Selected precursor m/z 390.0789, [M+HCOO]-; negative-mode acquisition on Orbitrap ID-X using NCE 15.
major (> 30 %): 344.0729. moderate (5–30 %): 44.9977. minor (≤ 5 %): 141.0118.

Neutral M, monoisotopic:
345.0802
Candidate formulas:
C14H12FN7OS (-0.3 ppm), C12H15N3O9 (-0.4 ppm), C15H20ClNO4S (+1.6 ppm), C8H15Cl2F2N9 (+3.3 ppm); 45 CHNOPSFCl formulas within 5 ppm
Chemical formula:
C15H20ClNO4S
Which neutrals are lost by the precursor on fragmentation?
CH2O2 (formic acid from the adduct) to 344.0729
Which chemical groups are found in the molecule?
amide, sulfone, benzene ring, aryl chloride
Connectivity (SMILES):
O=S1(=O)CCC(NC(=O)C(C)Oc2cc(C)ccc2Cl)CC1
